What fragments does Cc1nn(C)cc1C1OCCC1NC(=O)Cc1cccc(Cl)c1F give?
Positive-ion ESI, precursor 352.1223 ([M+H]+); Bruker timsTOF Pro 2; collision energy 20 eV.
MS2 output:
MZ=86.061|INT=11 C4H8NO+,MZ=97.077|INT=5 C5H9N2+,MZ=164.119|INT=16 C9H14N3+,MZ=165.102|INT=8 C9H13N2O+,MZ=182.129|INT=45 C9H16N3O+,MZ=256.054|INT=100 C12H12ClFNO2+,MZ=334.113|INT=11 C17H18ClFN3O+,MZ=352.123|INT=86 C17H20ClFN3O2+
CCS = 176.3
